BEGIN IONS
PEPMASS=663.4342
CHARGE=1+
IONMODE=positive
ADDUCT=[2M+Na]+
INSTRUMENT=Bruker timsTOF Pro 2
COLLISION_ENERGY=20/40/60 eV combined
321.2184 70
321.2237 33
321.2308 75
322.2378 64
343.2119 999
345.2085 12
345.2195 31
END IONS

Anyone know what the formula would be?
C17H28N4O2
